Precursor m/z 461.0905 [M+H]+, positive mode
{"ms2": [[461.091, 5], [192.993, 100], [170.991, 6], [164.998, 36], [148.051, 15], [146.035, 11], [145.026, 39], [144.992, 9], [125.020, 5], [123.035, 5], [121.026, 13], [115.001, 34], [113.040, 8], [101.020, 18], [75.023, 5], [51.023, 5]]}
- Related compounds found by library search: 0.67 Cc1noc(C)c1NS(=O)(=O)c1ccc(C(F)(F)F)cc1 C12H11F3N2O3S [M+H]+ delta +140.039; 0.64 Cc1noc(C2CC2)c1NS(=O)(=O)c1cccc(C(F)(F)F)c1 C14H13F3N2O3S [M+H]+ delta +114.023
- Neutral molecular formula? C21H15F3N4O3S
- What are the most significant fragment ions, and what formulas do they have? 192.993 C7H4F3OS+, 170.991 C7H4FO2S+, 148.051 C7H6N3O+, 146.035 C7H4N3O+, 145.026 C7H4F3+, 144.992 C6H3F2S+, 125.020 C7H3F2+, 75.023 C6H3+
- What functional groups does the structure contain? amide, sulfone, benzene ring, pyridine, pyrazole, trifluoromethyl
- Annotation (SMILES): c1(C(F)(F)F)cccc(S(=O)(=O)c2ccc(CNC(=O)c3cnc4[nH]ncc4c3)cc2)c1
- Which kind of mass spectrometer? Orbitrap ID-X, MSn scans merged into one pseudo-MS2
- Which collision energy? NCE 20/40/45/60 merged
